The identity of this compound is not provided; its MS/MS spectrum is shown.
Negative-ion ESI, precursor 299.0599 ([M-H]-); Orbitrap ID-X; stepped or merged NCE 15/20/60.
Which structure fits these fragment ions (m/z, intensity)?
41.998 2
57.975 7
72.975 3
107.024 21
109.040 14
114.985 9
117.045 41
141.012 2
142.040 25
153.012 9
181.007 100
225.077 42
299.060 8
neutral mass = 300.0681
precursor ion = C14H11N4O2S-
fragments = 181.007 C7H5N2O2S-; 117.045 C7H5N2-; 107.024 C5H3N2O-
diagnostic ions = 41.998 = cyanate
formula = C14H12N4O2S
rdbe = 11
groups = amide, nitrile, thioether, benzene ring, pyrimidine
smiles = Cc1cc(=O)nc(SCC(=O)Nc2ccccc2C#N)[nH]1
